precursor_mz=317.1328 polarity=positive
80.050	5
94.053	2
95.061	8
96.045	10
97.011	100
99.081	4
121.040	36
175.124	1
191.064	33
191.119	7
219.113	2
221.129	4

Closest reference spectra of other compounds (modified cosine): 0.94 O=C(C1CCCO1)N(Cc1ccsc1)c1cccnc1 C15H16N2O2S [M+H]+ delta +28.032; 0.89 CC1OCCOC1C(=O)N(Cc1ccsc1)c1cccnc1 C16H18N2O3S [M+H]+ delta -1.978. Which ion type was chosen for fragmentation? [M+H]+. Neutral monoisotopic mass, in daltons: 316.1245. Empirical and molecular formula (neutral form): C17H20N2O2S. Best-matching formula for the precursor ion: C17H21N2O2S+. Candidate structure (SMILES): CC1CC(C)C(C(=O)N(Cc2ccsc2)c2cccnc2)O1. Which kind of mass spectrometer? Bruker timsTOF Pro 2. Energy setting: 40 eV. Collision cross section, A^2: 176.2.
